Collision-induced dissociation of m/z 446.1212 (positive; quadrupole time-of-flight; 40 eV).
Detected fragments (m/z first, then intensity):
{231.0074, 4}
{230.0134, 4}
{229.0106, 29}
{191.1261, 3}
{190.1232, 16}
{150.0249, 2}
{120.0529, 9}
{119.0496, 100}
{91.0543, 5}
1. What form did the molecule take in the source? [M+H]+
2. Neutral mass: 445.1130
3. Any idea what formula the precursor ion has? C21H24N3O4S2+
4. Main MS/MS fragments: 190.1232 C12H16NO+, 119.0496 C8H7O+, 91.0543 C7H7+
5. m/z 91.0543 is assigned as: C7H7+
6. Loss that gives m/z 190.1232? C9H8N2O3S2
7. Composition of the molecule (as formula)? C21H23N3O4S2
8. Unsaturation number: 12
9. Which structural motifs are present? amide, benzene ring, thiazole
10. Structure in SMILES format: Cc1cccc(C(=O)NC(C(=O)Nc2nc3ccc(S(C)(=O)=O)cc3s2)C(C)C)c1
11. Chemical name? (2S)-N-(6-methanesulfonyl-1,3-benzothiazol-2-yl)-3-methyl-2-[(3-methylphenyl)formamido]butanamide
